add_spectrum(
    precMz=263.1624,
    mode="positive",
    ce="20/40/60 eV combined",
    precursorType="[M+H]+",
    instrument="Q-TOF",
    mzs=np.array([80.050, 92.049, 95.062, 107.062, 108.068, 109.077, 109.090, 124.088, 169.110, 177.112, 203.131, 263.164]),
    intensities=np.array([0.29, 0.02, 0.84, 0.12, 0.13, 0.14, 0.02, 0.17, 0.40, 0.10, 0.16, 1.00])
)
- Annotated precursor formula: C12H19N6O+
- Which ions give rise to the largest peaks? 169.110 C7H13N4O+; 95.062 C5H7N2+; 80.050 C5H6N+
- Elemental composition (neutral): C12H18N6O
- What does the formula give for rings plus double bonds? 7
- Functional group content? methoxy; tertiary amine; pyrrolidine; pyrazole
- Structural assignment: Cc1c[nH]nc1CN1CC(OC)C(c2c[nH]nn2)C1
